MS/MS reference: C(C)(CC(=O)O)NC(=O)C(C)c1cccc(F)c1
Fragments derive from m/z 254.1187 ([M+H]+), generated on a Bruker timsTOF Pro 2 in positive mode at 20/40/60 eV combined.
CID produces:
69.034 [4], 77.039 [26], 86.060 [11], 95.030 [3], 97.045 [3], 102.047 [2], 103.055 [59], 104.071 [17], 123.061 [100], 168.083 [11], 194.098 [15], 236.109 [9]
CCS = 154.5
